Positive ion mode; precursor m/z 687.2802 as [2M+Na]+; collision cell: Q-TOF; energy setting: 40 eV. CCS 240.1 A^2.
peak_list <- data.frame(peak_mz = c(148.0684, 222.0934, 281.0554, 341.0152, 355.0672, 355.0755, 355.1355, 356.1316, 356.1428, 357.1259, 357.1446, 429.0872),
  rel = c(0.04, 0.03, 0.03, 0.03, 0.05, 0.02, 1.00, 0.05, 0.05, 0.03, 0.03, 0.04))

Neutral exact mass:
332.1460
Proposed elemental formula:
C14H19F3N4O2
Please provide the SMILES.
O=C(COCC(F)(F)F)N1CCCC(c2nnc3n2CCC3)C1
